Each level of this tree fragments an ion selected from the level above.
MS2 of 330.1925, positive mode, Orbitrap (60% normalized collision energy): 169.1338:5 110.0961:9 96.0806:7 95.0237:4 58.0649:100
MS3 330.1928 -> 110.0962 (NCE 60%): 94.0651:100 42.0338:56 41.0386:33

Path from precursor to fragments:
C17H24N5O2+ -(C10H12N4O2)-> C7H12N+
Which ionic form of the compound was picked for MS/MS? [M+H]+. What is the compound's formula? C17H23N5O2. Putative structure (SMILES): CC(=O)NCC1CCCN(Cc2noc(-c3cncc(C)c3)n2)C1.
